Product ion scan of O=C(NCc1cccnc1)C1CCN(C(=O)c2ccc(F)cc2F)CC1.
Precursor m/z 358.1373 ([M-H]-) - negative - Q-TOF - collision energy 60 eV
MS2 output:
73.0086 / 8 [C6H-]
93.0152 / 100
113.0214 / 20 [C6H3F2-]
CCS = 189.1
